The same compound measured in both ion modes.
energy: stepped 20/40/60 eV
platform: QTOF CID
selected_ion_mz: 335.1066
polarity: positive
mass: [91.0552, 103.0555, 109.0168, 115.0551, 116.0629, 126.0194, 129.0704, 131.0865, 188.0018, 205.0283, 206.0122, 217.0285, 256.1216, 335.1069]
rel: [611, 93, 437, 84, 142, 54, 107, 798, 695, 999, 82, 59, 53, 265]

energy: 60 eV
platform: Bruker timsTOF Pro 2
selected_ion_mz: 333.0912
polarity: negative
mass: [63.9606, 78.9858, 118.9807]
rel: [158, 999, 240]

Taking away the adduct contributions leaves 334.0993 from 335.1066 as [M+H]+, 334.0985 from 333.0912 as [M-H]-.
Formula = C16H18N2O4S
Fragments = from the [M-H]- precursor, 78.9858 CH3O2S-; 63.9606 O2S-
Smiles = CS(=O)(=O)Cc1nc(C(=O)NCC2(c3ccccc3)CC2)co1
